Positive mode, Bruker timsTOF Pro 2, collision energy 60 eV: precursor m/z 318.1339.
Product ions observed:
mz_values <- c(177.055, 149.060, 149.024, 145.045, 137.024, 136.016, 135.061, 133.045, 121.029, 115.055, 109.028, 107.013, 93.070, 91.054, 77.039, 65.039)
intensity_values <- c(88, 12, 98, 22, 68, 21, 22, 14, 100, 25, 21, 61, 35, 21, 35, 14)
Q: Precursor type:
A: [M+H-NH3]+
Q: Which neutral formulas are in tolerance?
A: C23H20F2 (-0.4 ppm), C17H22N2O5 (+0.9 ppm), C18H23FN2OS (+5.0 ppm), C21H22N2S (+8.4 ppm); 50 CHNOPSFCl formulas within 10 ppm
Q: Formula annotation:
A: C17H22N2O5
Q: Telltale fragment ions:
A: 77.039 = phenyl
Q: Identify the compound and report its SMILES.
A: c1cc2c(cc1C(=O)N1CCCC1(COC)C(N)=O)OCCCO2
